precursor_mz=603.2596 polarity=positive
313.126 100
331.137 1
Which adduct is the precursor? [2M+Na]+. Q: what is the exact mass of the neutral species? 290.1354. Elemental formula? C12H17F3N4O. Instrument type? Bruker timsTOF Pro 2. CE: 20 eV. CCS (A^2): 240.6.
